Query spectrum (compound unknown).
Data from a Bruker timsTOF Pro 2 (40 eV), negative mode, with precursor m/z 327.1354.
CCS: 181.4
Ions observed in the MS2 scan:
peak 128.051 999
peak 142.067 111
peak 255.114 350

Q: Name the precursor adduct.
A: [M-H]-
Q: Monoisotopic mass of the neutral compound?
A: 328.1423
Q: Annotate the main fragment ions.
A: 255.114 C15H15N2O2-; 128.051 C9H6N-
Q: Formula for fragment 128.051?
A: C9H6N-
Q: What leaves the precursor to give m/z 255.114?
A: C3H4O2
Q: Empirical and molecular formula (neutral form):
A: C18H20N2O4
Q: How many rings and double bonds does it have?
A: 10
Q: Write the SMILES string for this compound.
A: O1CCCC1CN(CCC(=O)O)C(=O)c1nccc2ccccc12
